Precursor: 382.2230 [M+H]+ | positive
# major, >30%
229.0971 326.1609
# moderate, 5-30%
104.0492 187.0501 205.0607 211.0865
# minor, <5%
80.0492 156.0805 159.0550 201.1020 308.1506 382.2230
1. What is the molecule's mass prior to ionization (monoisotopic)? 381.2165
2. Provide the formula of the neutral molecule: C21H27N5O2
3. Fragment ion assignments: 326.1609 C17H20N5O2+; 229.0971 C13H13N2O2+; 211.0865 C13H11N2O+; 187.0501 C10H7N2O2+; 104.0492 C7H6N+
4. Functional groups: amide, benzene ring, pyrazole
5. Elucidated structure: CC(C)(C)n1nc(C)cc1NC(=O)c1nn(-c2ccccc2)cc1OCCC
6. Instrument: Orbitrap ID-X
7. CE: merged NCE 15/20/60
